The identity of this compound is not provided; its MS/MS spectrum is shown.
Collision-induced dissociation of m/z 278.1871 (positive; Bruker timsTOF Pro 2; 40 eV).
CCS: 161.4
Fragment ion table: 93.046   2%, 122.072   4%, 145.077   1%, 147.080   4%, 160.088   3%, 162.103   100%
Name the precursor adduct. [M+H]+. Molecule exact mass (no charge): 277.1790. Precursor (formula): C15H24N3O2+. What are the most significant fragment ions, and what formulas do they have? 162.103 C9H12N3+; 160.088 C9H10N3+; 147.080 C10H11O+; 122.072 C6H8N3+. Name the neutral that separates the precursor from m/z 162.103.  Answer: C6H12O2. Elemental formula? C15H23N3O2. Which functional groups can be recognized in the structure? alcohol; pyrrolidine; pyrimidine. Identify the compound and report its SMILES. Cc1ccnc(N2CCCC2C2COCCC2(C)O)n1.
